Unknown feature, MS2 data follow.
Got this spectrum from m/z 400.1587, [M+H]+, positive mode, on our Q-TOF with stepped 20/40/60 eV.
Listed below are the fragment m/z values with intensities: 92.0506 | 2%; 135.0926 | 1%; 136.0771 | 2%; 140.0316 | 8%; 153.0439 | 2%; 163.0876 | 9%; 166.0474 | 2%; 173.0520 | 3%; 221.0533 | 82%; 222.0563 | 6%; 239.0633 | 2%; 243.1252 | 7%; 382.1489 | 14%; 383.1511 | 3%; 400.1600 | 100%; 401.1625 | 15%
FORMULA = C20H19F2N5O2
GROUPS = amide, aniline nitrogen, benzene ring, pyridine, morpholine, pyrazole, aryl fluoride
SMILES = Cc1cn(-c2c(F)cccc2F)nc1C(=O)Nc1ccc(N2CCOCC2)cn1
